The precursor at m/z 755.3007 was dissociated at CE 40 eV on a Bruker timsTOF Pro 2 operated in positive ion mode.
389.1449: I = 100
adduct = [2M+Na]+
neutral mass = 366.1555
formula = C19H21F3N2O2
